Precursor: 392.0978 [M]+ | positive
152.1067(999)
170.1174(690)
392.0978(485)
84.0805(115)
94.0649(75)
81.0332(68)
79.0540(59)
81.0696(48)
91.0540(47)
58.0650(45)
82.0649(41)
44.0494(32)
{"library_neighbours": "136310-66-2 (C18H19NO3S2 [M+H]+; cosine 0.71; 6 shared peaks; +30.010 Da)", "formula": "C19H22NO4S2+", "groups": "ester, alcohol, quaternary ammonium, piperidine, morpholine, pyrrolidine, thiophene", "smiles": "c1ccc(C(O)(C(=O)OC2CC3C4OC4C(C2)[N+]3(C)C)c2cccs2)s1", "name": "Tiotropium", "instrument": "Orbitrap ID-X, MSn scans merged into one pseudo-MS2", "collision_energy": "stepped or merged NCE 20/40/45/60"}
